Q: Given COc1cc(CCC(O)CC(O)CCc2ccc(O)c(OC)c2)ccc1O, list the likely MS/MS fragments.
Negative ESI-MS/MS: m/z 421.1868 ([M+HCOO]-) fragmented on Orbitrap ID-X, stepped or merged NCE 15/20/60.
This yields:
strong (>30%): 375.179 [C21H27O6-]
medium (5-30%): 44.998 135.045 [C8H7O2-]
weak (<5%): 109.029 [C6H5O2-] 121.029 [C7H5O2-] 122.037 [C7H6O2-]
